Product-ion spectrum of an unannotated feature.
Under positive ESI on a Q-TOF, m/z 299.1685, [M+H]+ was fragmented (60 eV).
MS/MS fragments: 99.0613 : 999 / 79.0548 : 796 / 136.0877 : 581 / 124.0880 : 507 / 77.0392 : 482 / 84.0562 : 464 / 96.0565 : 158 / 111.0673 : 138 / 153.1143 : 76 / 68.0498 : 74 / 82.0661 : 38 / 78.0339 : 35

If [M+H]+ is correct, the neutral compound is 299.1685 - 1.0073 = 298.1612 Da.
Entry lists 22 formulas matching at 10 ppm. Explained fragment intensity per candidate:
C14H20F2N4O +2.4 ppm, 100%
C14H23FN4S -5.1 ppm, 100%
C17H19FN4 +6.2 ppm, 100%
Equally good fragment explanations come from C14H20F2N4O and C17H19FN4. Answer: C14H20F2N4O, with +2.4 ppm error and RDBE 6.
MS2 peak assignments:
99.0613 C6H8F+, loss of C8H13FN4O
84.0562 C3H6N3+, loss of C11H15F2NO
82.0661 C5H8N+, loss of C9H13F2N3O
79.0548 C6H7+, loss of C8H14F2N4O
78.0339 C5H4N+, loss of C9H17F2N3O
68.0498 C4H6N+, loss of C10H15F2N3O
Output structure Cc1nnc(CNC(=O)C2CCC(F)(F)CC2)n1C1CC1, formula C14H20F2N4O.
